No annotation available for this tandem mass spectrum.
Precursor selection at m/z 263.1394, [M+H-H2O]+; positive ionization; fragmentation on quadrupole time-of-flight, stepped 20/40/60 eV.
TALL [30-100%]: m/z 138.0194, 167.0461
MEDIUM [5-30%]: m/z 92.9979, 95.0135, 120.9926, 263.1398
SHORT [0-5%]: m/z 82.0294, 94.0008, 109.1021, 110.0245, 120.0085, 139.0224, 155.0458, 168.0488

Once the [M+H-H2O]+ adduct is accounted for, M = 263.1394 + 17.0033 = 280.1427 Da.
18 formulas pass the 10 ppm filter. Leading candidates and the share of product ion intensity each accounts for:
C14H20N2O4 +1.4 ppm, 97%
C12H22F2N2OS +2.1 ppm, 80%
C11H21FN2O5 -2.7 ppm, 2%
C9H21ClN6O2 +4.4 ppm, 97%
C8H21N6O3P +5.0 ppm, 28%
Result: C14H20N2O4 (+1.4 ppm, RDBE 6). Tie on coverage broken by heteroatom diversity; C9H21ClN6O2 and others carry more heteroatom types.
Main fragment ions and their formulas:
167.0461 C7H7N2O3+, loss of C7H12
138.0194 C6H4NO3+, loss of C8H15N
120.9926 C6HO3+, loss of C8H18N2
120.0085 C6H2NO2+, loss of C8H17NO
95.0135 C5H3O2+, loss of C9H16N2O
92.9979 C5HO2+, loss of C9H18N2O
Explained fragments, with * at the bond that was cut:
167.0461 *CNC(=O)c1cc(C(N)=O)co1
138.0194 *C(=O)c1cc(C(N)=O)co1
120.9926 *C(=O)c1coc(C(*)=O)c1
120.0085 *CNC(=O)c1cc(*)co1
Output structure CC1(C)CCCC1(O)CNC(=O)c1cc(C(N)=O)co1, formula C14H20N2O4.
Remember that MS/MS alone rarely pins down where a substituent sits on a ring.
